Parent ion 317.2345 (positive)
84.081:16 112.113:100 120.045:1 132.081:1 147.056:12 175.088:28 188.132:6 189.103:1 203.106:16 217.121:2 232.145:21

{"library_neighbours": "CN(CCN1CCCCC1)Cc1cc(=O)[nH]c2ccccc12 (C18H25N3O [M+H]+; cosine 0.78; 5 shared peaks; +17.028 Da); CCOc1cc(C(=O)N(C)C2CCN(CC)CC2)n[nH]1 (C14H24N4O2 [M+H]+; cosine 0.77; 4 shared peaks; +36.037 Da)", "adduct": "[M+H]+", "formula": "C18H28N4O", "neutral_losses": "C5H11N (piperidine) to 232.145", "smiles": "NC(=O)c1ccc(N2CCN(CCN3CCCCC3)CC2)cc1", "instrument": "Bruker timsTOF Pro 2", "collision_energy": "40 eV", "ccs": "174.4"}
